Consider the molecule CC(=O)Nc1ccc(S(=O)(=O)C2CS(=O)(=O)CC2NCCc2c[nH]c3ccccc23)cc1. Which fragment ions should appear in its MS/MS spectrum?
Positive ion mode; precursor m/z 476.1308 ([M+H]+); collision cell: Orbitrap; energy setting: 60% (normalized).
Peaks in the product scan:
117.069:6 132.080:12[C9H10N+] 143.073:4[C10H9N+] 144.080:100[C10H10N+]
